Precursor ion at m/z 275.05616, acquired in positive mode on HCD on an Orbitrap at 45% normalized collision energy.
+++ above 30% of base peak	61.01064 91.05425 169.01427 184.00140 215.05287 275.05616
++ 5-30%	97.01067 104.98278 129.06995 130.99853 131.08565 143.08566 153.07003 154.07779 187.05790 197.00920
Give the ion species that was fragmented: [M+H]+. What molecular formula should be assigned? C15H14OS2. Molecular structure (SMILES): O=C1C(=Cc2ccccc2)CCC1=C1SCCS1.
